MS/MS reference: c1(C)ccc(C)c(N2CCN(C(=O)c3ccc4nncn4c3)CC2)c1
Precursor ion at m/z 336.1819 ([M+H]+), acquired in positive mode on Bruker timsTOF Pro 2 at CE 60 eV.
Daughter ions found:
78.034 <15.7>
93.045 <30.2>
96.056 <89.5>
118.040 <41.0>
119.048 <39.8>
120.056 <100.0>
132.081 <32.5>
148.051 <45.9>
